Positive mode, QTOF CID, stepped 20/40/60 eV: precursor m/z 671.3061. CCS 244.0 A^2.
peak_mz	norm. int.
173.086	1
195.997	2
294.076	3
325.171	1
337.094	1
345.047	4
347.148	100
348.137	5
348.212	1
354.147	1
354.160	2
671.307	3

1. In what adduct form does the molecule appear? [2M+Na]+
2. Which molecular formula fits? C18H20N4O2
3. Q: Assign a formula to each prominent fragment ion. 347.148 C18H20N4NaO2+
